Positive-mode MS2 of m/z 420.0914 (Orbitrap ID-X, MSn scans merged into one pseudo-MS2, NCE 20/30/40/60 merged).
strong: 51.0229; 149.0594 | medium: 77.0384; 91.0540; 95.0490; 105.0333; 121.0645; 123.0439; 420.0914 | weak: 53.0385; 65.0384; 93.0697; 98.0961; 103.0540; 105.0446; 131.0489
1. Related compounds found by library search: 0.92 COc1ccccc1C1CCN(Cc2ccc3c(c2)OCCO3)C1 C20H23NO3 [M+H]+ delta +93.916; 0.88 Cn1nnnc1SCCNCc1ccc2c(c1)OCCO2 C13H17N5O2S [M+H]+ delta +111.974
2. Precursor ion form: [M+H]+
3. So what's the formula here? C19H22BrN3O3
4. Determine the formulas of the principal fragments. 149.0594 C9H9O2+; 77.0384 C6H5+; 51.0229 C4H3+
5. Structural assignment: Brc1cnc(OCC2CCCN(Cc3ccc4c(c3)OCCO4)C2)nc1
